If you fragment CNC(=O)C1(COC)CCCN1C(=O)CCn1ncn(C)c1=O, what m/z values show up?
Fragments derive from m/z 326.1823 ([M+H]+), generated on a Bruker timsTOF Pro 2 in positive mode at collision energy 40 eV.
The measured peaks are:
82.0651 4 C5H8N+
100.0507 100 C3H6N3O+
112.0508 46 C4H6N3O+
114.0917 22 C6H12NO+
141.1027 4 C7H13N2O+
152.0710 3 C8H10NO2+
154.0618 58 C6H8N3O2+
195.1131 19 C10H15N2O2+
CCS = 169.4
